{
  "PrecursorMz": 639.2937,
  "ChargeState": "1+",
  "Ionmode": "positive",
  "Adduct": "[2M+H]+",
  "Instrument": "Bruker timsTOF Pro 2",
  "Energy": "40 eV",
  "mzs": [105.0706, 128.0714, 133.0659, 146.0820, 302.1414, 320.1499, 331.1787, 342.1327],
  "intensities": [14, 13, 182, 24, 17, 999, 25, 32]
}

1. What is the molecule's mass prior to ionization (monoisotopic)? 319.1420
2. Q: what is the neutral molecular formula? C17H21NO5
3. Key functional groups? carboxylic acid, amide, benzene ring, morpholine
4. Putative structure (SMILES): O=C(O)CC1CN(C(=O)CC2OCCc3ccccc32)CCO1
